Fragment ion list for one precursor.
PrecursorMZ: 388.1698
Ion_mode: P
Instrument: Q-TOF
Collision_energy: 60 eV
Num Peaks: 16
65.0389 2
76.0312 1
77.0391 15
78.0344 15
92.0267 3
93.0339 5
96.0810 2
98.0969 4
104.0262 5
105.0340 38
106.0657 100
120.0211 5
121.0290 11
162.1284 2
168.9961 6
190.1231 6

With [M+H]+ as the ion type, we get M = 388.1698 - 1.0073 = 387.1625.
Accurate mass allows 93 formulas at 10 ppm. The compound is C20H25N3O3S (+2.2 ppm, 10 rings plus double bonds).
Working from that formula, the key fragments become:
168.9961 C7H5O3S+, loss of C13H21N3
106.0657 C7H8N+, loss of C13H18N2O3S
105.0340 C7H5O+, loss of C13H21N3O2S; benzoyl
78.0344 C5H4N+, loss of C15H22N2O3S
77.0391 C6H5+, loss of C14H21N3O3S; phenyl
Fragment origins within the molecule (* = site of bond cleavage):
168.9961 *C(=O)c1cccc(S(*)(=O)=O)c1
106.0657 *CCc1ccccn1
105.0340 *C(=O)c1cccc(*)c1
78.0344 *c1ccccn1
Taken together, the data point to 3-(azepane-1-sulfonyl)-N-[2-(pyridin-2-yl)ethyl]benzamide (C20H25N3O3S; O=C(NCCc1ccccn1)c1cccc(S(=O)(=O)N2CCCCCC2)c1).
